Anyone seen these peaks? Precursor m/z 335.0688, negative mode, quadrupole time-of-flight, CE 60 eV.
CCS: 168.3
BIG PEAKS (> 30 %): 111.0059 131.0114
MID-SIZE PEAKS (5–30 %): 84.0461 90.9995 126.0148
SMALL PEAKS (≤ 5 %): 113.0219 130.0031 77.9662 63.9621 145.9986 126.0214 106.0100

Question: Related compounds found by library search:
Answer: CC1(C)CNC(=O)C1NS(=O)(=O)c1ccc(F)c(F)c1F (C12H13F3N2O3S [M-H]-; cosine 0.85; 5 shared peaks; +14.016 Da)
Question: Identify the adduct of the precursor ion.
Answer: [M-H]-
Question: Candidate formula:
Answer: C13H15F3N2O3S
Question: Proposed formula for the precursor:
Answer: C13H14F3N2O3S-
Question: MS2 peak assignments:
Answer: 131.0114 C6H2F3-; 90.9995 C6F-; 84.0461 C4H6NO-
Question: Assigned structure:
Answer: CC(CN1CCCC1=O)NS(=O)(=O)c1cc(F)c(F)cc1F
